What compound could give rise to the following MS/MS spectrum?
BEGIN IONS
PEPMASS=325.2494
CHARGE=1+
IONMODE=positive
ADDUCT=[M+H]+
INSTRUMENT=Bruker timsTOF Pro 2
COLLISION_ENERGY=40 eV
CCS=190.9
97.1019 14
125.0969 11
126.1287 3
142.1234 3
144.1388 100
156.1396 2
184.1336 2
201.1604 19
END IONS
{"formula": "C18H32N2O3", "smiles": "O=C(CC1CCCCC1)NCC(=O)N1CCC(CCCO)CC1", "name": "2-cyclohexyl-N-{2-[4-(3-hydroxypropyl)piperidin-1-yl]-2-oxoethyl}acetamide"}
